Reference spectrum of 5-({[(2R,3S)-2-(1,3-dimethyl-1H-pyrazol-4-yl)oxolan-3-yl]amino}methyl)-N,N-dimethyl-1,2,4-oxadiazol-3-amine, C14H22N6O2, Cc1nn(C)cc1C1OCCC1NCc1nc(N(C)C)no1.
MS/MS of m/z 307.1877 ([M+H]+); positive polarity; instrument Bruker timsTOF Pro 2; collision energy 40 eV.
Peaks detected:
97.0768 ... 9
98.0608 ... 7
109.0766 ... 100
114.0667 ... 6
121.0760 ... 6
123.0923 ... 21
133.0764 ... 13
134.0818 ... 8
135.0915 ... 11
137.0715 ... 13
137.1079 ... 6
146.0821 ... 6
147.0922 ... 12
148.0899 ... 9
149.1081 ... 6
150.1033 ... 7
164.1187 ... 17
165.1063 ... 12
176.1178 ... 11
244.1199 ... 21
